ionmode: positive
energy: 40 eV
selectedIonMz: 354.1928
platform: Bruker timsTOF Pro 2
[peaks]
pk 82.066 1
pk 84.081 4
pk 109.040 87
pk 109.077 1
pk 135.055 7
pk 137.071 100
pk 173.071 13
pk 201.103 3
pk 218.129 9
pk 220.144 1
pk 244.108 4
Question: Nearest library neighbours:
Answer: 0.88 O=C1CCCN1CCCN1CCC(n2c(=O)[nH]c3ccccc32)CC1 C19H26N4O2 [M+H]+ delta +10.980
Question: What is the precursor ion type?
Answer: [M+H]+
Question: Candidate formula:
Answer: C19H23N5O2
Question: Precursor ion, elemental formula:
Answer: C19H24N5O2+
Question: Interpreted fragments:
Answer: 218.129 C12H16N3O+; 173.071 C10H9N2O+; 137.071 C7H9N2O+; 135.055 C7H7N2O+; 109.040 C5H5N2O+
Question: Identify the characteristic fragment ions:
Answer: 84.081 = tetrahydropyridinium (piperidine type)
Question: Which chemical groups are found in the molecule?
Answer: amide; benzene ring; piperidine; imidazole; pyrazole
Question: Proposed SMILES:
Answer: CCn1nc(C)cc1C(=O)N1CCC(n2c(=O)[nH]c3ccccc32)CC1
Question: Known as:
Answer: 1-[1-(1-ethyl-3-methyl-1H-pyrazole-5-carbonyl)piperidin-4-yl]-2,3-dihydro-1H-1,3-benzodiazol-2-one
